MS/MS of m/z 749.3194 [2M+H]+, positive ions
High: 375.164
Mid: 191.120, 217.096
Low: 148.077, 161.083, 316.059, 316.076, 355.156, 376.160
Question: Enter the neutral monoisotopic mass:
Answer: 374.1554
Question: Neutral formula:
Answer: C19H20F2N4O2
Question: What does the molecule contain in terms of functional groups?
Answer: urea; pyridine; piperidine; aryl fluoride
Question: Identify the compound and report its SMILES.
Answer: c1(F)cncc(F)c1C(C)NC(=O)N1CC2CC(C1)c1cccc(=O)n1C2
Question: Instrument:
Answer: Bruker timsTOF Pro 2
Question: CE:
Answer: 20/40/60 eV combined
Question: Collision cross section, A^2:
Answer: 253.5
